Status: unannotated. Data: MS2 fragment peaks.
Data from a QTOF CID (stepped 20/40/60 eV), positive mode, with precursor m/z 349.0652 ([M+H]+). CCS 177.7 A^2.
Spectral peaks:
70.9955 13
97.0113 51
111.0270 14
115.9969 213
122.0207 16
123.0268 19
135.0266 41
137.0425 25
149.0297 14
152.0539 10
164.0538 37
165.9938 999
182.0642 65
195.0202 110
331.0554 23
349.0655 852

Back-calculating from [M+H]+, 349.0652 - 1.0073 yields a neutral mass of 348.0579 Da.
Elemental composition C14H15F3N2OS2 (+0.4 ppm, RDBE 7), picked from 131 formulas within 10 ppm.
Taking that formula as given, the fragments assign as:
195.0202 C6H6F3N2S+, loss of C8H10OS
182.0642 C9H12NOS+, loss of C5H4F3NS
165.9938 C5H3F3NS+, loss of C9H13NOS
135.0266 C8H7S+, loss of C6H9F3N2OS
115.9969 C4H3FNS+, loss of C10H13F2NOS
Annotated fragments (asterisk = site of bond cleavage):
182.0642 *N1CC(CO)C(c2ccsc2)C1
165.9938 *Cc1cnc(C(F)(F)F)s1
Thus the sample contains [(3S,4R)-4-(thiophen-3-yl)-1-{[2-(trifluoromethyl)-1,3-thiazol-5-yl]methyl}pyrrolidin-3-yl]methanol (C14H15F3N2OS2), drawn as c1(C(F)(F)F)ncc(CN2CC(CO)C(c3ccsc3)C2)s1.
Configuration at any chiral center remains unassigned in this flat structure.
